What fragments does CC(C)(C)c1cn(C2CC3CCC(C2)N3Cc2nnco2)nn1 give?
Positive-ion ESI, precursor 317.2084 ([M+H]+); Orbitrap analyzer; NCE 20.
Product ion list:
major (over 30%): 192.1130 | moderate (5 to 30%): 122.0963; 124.1119; 219.1856; 289.2023; 317.2081 | minor (up to 5%): 247.1916
